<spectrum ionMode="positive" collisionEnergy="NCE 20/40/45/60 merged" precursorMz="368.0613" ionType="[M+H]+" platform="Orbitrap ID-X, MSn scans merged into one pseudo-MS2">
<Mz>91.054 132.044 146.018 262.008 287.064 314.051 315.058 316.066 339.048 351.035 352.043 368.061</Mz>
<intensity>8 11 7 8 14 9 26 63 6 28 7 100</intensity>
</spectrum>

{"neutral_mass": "367.0546", "precursor_ion": "C19H15ClN3OS+", "fragments": "351.035 C19H12ClN2OS+; 315.058 C19H11N2OS+; 287.064 C18H11N2S+", "formula": "C19H14ClN3OS", "smiles": "Nn1c(Cc2ccccc2)nc2scc(-c3ccc(Cl)cc3)c2c1=O"}
